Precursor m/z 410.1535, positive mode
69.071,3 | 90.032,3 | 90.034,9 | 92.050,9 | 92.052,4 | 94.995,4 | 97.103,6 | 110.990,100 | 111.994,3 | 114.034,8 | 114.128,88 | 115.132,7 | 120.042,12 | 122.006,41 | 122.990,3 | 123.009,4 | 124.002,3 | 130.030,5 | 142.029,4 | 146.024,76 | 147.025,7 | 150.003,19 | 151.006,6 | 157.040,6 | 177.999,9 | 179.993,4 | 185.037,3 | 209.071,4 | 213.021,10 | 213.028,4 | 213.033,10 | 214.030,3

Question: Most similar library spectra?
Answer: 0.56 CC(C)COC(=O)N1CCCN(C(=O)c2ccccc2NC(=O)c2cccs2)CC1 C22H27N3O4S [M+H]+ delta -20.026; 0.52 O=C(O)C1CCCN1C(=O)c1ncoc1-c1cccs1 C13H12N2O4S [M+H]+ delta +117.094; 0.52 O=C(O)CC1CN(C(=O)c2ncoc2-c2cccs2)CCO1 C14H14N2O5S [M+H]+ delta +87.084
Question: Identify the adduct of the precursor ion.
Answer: [M+H]+
Question: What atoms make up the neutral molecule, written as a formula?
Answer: C22H23N3O3S
Question: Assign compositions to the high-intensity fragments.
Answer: 146.024 C8H4NO2+; 122.006 C6H4NS+; 114.128 C7H16N+
Question: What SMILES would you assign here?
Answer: C1C(C)CC(C)CN1C(=O)c1ccccc1NC(=O)c1ncoc1-c1cccs1
Question: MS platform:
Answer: Bruker timsTOF Pro 2
Question: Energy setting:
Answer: 60 eV
Question: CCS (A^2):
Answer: 277.2
